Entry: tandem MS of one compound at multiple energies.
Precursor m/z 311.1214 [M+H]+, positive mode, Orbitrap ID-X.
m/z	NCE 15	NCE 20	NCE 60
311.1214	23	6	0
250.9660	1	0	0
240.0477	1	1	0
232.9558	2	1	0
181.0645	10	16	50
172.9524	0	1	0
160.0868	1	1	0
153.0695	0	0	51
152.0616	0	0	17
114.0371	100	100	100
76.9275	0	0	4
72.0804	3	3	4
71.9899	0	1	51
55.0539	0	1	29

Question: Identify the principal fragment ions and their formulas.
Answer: 181.0645 C13H9O+, 153.0695 C12H9+, 152.0616 C12H8+, 114.0371 C5H8NS+, 71.9899 C2H2NS+, 55.0539 C4H7+
Question: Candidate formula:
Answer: C18H18N2OS
Question: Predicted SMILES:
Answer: O=C(NC(=S)N1CCCC1)c1ccc(-c2ccccc2)cc1
